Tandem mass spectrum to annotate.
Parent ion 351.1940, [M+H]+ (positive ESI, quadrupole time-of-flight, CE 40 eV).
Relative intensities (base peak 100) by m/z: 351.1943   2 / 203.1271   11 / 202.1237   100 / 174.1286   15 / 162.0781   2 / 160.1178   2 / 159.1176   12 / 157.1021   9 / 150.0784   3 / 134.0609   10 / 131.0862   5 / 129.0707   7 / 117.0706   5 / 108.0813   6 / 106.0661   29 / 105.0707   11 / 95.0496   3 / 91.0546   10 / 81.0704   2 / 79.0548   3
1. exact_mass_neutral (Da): 350.1855
2. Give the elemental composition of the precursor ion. C19H23N6O+
3. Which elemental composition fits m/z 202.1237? C13H16NO+
4. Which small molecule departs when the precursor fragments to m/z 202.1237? C6H7N5
5. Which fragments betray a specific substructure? 91.0546 = benzyl/tropylium
6. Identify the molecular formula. C19H22N6O
7. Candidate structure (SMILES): Cn1ncc2c(NCc3cccc(NC(=O)C4CCCC4)c3)ncnc21
